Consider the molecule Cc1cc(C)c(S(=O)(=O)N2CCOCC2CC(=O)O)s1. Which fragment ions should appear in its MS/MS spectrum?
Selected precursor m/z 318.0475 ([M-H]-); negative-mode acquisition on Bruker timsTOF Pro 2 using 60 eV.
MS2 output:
> 30 %: 111.0271 [C6H7S-] | 5–30 %: 110.0194 [C6H6S-], 70.9961 | ≤ 5 %: 189.9983, 64.9708 [HO2S-], 174.9898 [C6H7O2S2-], 105.9972 [C2H4NO2S-], 109.0167
